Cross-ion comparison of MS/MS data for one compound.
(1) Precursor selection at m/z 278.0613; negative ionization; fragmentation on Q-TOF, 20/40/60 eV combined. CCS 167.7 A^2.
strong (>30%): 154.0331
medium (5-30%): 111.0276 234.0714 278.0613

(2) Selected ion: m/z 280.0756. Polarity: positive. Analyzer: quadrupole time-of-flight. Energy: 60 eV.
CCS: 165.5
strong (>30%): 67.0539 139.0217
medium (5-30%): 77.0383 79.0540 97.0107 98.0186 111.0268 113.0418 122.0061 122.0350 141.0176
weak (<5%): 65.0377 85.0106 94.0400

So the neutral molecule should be 279.0686 from 278.0613 as [M-H]-, 279.0683 from 280.0756 as [M+H]+.
Question: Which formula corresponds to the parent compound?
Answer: C12H13N3O3S
Question: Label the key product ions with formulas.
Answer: from the [M-H]- precursor, 234.0714 C11H12N3OS-; 154.0331 C7H8NOS-; 111.0276 C6H7S-
Question: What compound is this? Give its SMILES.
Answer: Cc1cc(C(=O)Nc2ccn(CC(=O)O)n2)sc1C
